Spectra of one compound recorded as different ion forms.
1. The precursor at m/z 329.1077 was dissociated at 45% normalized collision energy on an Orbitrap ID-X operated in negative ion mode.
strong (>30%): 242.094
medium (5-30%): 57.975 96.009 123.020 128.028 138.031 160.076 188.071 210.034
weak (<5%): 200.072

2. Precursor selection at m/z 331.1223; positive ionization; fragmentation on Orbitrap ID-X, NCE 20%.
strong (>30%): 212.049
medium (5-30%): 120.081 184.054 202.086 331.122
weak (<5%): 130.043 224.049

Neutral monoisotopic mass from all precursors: 330.1150 from 329.1077 as [M-H]-; 330.1150 from 331.1223 as [M+H]+.
{"formula": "C16H18N4O2S", "fragments": "from the [M-H]- precursor, 210.034 C8H8N3O2S-; 188.071 C11H10NO2-; 128.028 C4H6N3S-; 123.020 C5H3N2O2-; 96.009 C4H2NO2-", "name": "N-(5-ethyl-1,3,4-thiadiazol-2-yl)-1-(3-methylphenyl)-5-oxopyrrolidine-3-carboxamide", "smiles": "c1(NC(=O)C2CC(=O)N(c3cccc(C)c3)C2)nnc(CC)s1"}
